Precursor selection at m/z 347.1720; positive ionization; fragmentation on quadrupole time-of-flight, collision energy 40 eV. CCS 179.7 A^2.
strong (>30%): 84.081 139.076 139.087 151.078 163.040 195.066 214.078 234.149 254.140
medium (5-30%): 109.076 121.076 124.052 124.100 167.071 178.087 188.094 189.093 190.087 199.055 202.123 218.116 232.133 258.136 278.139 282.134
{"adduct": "[M+H]+", "fragments": "254.140 C13H20NO4+, 195.066 C10H11O4+, 84.081 C5H10N+", "diagnostic_ions": "84.081 = tetrahydropyridinium (piperidine type)", "formula": "C17H22N4O4", "groups": "carboxylic acid, methoxy, tertiary amine, benzene ring, piperidine", "smiles": "COc1cc(OC)cc(C(C(=O)O)N2CCCC(n3ccnn3)C2)c1"}
